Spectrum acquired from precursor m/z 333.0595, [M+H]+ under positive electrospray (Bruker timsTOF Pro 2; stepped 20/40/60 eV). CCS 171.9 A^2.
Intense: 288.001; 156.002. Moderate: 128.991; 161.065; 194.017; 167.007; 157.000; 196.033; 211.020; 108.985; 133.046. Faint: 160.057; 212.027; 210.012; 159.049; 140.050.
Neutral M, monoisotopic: 332.0510
The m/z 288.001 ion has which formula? C10H8ClFN3O2S+
So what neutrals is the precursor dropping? C2H7N (dimethylamine or ethylamine) to 288.001
Predicted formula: C12H14ClFN4O2S
From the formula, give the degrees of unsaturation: 7
Suggested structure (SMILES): CN(C)S(=O)(=O)CCc1cn(-c2cccc(Cl)c2F)nn1
